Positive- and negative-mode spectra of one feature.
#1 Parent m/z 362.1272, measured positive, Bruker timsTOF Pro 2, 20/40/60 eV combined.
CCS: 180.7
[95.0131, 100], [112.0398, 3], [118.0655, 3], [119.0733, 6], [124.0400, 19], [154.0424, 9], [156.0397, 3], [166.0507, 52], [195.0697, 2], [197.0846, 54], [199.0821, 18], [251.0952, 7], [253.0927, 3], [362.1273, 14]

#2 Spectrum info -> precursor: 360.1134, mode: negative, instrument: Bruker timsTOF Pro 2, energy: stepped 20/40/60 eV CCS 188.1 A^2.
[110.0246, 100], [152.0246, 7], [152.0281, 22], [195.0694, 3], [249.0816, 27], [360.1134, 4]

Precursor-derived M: 361.1199 from 362.1272 as [M+H]+; 361.1207 from 360.1134 as [M-H]-.
- MolecularFormula: C18H20ClN3O3
- Annotate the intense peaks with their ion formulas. from the [M-H]- precursor, 249.0816 C13H14ClN2O-; 195.0694 C10H12ClN2-; 152.0281 C8H7ClN-; 110.0246 C5H4NO2-
- Structure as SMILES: O=C(NCCC(=O)N1CCN(c2ccc(Cl)cc2)CC1)c1ccoc1
- Compound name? N-{3-[4-(4-chlorophenyl)piperazin-1-yl]-3-oxopropyl}furan-3-carboxamide
